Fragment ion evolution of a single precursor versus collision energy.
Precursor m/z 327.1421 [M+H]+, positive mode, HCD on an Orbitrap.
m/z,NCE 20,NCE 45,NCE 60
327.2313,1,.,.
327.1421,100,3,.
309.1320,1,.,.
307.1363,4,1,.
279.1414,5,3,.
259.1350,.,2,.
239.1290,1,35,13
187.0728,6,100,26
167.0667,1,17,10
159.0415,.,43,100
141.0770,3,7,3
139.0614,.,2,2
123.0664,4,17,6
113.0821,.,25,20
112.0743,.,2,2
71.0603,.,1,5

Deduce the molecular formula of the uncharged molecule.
C15H17F3N4O
Which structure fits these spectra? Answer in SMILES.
c1ccc(C(F)(F)F)cc1C(C)(C)C(=O)Nc1nc(C)n(C)n1
What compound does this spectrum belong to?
N-(1,5-dimethyl-1H-1,2,4-triazol-3-yl)-2-methyl-2-[3-(trifluoromethyl)phenyl]propanamide
